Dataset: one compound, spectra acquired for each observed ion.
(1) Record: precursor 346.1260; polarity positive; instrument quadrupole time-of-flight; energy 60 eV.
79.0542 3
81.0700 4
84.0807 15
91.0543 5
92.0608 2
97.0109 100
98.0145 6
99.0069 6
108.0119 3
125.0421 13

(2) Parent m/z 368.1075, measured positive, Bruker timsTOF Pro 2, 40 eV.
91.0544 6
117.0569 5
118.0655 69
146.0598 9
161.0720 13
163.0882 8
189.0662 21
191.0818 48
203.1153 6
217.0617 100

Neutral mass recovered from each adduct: 345.1187 from 346.1260 as [M+H]+; 345.1183 from 368.1075 as [M+Na]+.
Q: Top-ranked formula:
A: C14H23N3O3S2
Q: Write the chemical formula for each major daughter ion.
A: from the [M+H]+ precursor, 125.0421 C7H9S+, 97.0109 C5H5S+, 84.0807 C5H10N+
Q: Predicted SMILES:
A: CCC(NC(=O)NC1CCN(S(C)(=O)=O)CC1)c1cccs1
